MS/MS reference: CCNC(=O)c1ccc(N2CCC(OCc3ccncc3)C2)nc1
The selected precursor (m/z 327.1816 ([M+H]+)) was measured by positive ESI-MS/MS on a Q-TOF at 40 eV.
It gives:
173.072   0.068 (C10H9N2O+),
178.098   0.102 (C9H12N3O+),
218.129   0.084 (C12H16N3O+),
282.124   1.000 (C16H16N3O2+)
